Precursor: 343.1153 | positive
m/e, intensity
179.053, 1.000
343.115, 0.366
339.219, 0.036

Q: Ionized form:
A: [M+H]+
Q: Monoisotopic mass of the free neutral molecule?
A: 342.1072
Q: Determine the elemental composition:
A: C15H22N2O3S2
Q: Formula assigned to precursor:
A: C15H23N2O3S2+
Q: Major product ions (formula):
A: 179.053 C10H11OS+
Q: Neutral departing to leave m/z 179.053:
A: C5H12N2O2S
Q: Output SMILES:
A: CC1CCc2c(C(=O)N3CCC(S(N)(=O)=O)CC3)csc2C1
Q: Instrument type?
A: Bruker timsTOF Pro 2
Q: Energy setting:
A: 20 eV
Q: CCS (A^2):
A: 180.5
